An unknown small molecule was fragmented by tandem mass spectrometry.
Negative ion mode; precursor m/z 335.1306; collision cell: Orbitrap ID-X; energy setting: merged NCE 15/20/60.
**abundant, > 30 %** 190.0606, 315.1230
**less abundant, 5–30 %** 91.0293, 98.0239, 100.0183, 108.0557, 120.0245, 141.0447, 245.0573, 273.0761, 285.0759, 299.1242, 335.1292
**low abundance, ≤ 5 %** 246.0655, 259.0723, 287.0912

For [M-H]- the neutral molecule weighs 335.1306 + 1.0073 = 336.1379.
My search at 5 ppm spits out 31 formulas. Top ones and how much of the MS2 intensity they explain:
C13H24F4O3S -1.0 ppm, 56%
C9H15F3N10O -1.1 ppm, 67%
C19H17FN4O -2.3 ppm, 71%
C11H19ClF2N8 -3.1 ppm, 56%
Flag: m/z 141.0447 has no C9H15F3N10O-derived formula; C19H17FN4O gives C9H5N2-.
The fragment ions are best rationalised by C19H17FN4O (delta -2.3 ppm, RDBE 13).
My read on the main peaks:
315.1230 C19H15N4O-, loss of hydrogen fluoride (FH)
285.0759 C17H9N4O-, loss of C2H7F
273.0761 C16H9N4O-, loss of C3H7F
245.0573 C15H7N3O-, loss of C4H9FN
141.0447 C9H5N2-, loss of C10H11FN2O
120.0245 C7H3FN-, loss of C12H13N3O
100.0183 C7H2N-, loss of C12H14FN3O
Fragment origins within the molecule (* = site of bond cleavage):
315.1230 *c1cc(C#N)ccc1C(=O)NN=Cc1ccc(N2CCCC2)cc1
245.0573 *c1ccc(C=NNC(=O)c2ccc(C#N)cc2*)cc1
120.0245 *c1ccc(C#N)cc1F
100.0183 *c1ccc(C#N)cc1*
The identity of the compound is N#Cc1ccc(C(=O)NN=Cc2ccc(N3CCCC3)cc2)c(F)c1, formula C19H17FN4O.
